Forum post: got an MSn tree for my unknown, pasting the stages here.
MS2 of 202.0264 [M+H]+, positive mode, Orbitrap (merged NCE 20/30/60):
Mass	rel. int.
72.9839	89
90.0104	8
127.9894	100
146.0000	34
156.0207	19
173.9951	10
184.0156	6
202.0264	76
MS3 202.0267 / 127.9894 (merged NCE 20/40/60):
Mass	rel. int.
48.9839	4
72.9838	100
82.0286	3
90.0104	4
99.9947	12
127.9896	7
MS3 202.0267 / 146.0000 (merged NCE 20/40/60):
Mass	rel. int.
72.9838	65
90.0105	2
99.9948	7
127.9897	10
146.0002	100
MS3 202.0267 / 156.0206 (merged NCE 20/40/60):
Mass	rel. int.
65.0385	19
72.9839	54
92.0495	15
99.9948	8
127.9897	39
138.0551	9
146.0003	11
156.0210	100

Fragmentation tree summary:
C8H9ClNO3+, minus C3H6O2 gives C5H3ClNO+
C8H9ClNO3+, minus C3H4O gives C5H5ClNO2+
C8H9ClNO3+, minus CH2O2 gives C7H7ClNO+
{"formula": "C8H8ClNO3", "smiles": "CCOc1ccc(Cl)c(C(=O)O)n1"}
